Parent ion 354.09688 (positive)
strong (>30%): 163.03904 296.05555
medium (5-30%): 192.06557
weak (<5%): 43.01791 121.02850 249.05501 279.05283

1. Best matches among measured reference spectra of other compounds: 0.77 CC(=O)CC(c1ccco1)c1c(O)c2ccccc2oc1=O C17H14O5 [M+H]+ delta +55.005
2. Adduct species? [M+H]+
3. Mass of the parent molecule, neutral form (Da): 353.0899
4. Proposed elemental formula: C19H15NO6
5. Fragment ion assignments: 296.05555 C16H10NO5+; 192.06557 C10H10NO3+; 163.03904 C9H7O3+
6. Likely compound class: Phenylpropanoids and polyketides > Coumarins and derivatives > Hydroxycoumarins
7. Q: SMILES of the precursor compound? CC(=O)CC(c1ccc([N+](=O)[O-])cc1)c1c(O)c2ccccc2oc1=O
8. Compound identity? Acenocoumarol
9. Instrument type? Orbitrap ID-X
10. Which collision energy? NCE 30
